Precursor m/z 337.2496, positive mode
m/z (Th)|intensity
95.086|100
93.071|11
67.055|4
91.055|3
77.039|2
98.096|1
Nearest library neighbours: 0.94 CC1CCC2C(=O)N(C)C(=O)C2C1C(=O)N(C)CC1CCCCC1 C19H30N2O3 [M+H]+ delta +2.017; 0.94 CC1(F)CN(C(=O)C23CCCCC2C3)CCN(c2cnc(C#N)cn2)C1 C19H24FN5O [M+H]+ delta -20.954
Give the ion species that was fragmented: [M+H]+
Molecule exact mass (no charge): 336.2413
Q: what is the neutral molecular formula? C19H32N2O3
Ion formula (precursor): C19H33N2O3+
Canonical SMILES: COCCC1(C(=O)N2CCCC(C(=O)N3CCCC3)C2)CCCC1
Instrument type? Bruker timsTOF Pro 2
Collision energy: 60 eV
Collision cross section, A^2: 177.3
